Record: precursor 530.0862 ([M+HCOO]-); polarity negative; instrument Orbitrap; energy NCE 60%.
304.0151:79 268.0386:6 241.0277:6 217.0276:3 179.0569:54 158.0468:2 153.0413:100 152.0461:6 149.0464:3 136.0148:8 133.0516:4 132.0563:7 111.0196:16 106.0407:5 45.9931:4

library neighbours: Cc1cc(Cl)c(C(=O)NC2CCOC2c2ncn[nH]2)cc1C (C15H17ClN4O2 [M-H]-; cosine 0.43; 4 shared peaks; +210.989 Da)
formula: C20H17Cl2N9O2
fragments: 133.0516 C6H5N4-, 132.0563 C7H6N3-, 106.0407 C5H4N3-, 45.9931 NO2-
class: Organoheterocyclic compounds > Diazines > Pyrimidines and pyrimidine derivatives
smiles: Nc1nc(NCCNc2ncc(-n3ccnc3)c(-c3ccc(Cl)cc3Cl)n2)ccc1[N+](=O)[O-]
